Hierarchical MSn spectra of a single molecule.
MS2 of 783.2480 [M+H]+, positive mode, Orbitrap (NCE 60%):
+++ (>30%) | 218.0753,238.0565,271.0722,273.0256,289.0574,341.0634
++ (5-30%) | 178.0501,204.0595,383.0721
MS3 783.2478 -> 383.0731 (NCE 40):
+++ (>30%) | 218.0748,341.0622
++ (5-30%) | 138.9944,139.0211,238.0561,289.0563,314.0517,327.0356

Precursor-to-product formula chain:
C39H40ClN8O6S+ -(C20H24N4O5)-> C19H16ClN4OS+
formula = C39H39ClN8O6S
smiles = Cc1sc2c(c1C)C(c1ccc(Cl)cc1)=NC(CC(=O)NCCCCCC(=O)NCc1cccc3c1C(=O)N(C1CCC(=O)NC1=O)C3=O)c1nnc(C)n1-2
name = PROTAC BET Degrader-10
